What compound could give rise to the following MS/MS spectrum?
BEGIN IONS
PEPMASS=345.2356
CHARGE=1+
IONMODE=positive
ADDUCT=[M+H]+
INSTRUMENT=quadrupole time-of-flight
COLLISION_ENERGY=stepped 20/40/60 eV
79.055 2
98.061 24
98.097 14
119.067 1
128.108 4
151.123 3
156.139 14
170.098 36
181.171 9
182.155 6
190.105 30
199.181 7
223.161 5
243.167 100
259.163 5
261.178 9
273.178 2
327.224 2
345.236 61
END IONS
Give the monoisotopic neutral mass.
344.2275
Proposed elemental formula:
C18H30F2N2O2
Please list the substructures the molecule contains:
amide; piperazine
What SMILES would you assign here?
CC(C)(C)C(=O)N1CCN(C(=O)C2CCC(F)(F)CC2)C(C)(C)C1
